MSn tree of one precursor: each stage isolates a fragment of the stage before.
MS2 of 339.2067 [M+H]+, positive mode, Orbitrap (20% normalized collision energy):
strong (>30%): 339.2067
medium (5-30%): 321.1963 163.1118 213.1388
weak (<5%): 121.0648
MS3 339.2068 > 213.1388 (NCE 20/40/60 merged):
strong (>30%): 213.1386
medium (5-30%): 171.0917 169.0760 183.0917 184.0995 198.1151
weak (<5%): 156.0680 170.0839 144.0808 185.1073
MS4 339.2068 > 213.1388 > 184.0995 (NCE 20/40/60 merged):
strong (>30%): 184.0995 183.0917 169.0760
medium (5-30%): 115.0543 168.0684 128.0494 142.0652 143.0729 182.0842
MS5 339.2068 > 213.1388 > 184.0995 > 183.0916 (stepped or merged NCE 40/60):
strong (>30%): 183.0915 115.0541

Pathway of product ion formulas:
C21H27N2O2+ -(C7H10O2)-> C14H17N2+ -(C2H5)-> C12H12N2+ -(H)-> C12H11N2+
Question: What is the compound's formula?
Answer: C21H26N2O2
Question: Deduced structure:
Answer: CCC(O)c1nc2ccccc2n1CCCCOc1ccc(C)cc1
